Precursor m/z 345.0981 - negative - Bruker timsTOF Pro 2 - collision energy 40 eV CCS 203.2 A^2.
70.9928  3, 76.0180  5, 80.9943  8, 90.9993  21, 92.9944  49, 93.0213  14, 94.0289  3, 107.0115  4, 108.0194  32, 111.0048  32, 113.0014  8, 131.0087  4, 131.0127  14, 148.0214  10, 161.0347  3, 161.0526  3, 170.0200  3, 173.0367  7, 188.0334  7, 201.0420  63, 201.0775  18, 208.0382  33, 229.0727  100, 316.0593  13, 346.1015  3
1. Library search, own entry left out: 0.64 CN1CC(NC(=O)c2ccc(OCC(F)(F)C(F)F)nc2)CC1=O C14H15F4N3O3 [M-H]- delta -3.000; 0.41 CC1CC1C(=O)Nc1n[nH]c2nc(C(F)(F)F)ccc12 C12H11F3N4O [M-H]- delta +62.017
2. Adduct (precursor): [M-H]-
3. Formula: C14H14F4N4O2
4. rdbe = 8
5. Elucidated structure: c1(OCC(F)(F)C(F)F)ccc(C(=O)Nc2cnn(CC)c2)cn1
